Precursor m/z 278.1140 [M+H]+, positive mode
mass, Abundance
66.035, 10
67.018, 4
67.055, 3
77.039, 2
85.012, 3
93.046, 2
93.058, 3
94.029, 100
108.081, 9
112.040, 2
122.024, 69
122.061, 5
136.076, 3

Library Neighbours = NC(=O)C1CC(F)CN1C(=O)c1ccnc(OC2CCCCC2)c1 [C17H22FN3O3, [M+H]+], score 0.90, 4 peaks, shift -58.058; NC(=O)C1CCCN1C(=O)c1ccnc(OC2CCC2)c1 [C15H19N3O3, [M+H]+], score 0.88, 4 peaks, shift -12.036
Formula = C13H15N3O4
Fragments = 122.061 C7H8NO+; 122.024 C6H4NO2+; 94.029 C5H4NO+; 67.018 C4H3O+; 66.035 C4H4N+
Groups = amide, imide, pyridine
Smiles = CC(C)N1C(=O)CC(NC(=O)c2cccnc2O)C1=O
Name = N-[2,5-dioxo-1-(propan-2-yl)pyrrolidin-3-yl]-2-hydroxypyridine-3-carboxamide
Instrument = Bruker timsTOF Pro 2
Collision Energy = 60 eV
Ccs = 162.4
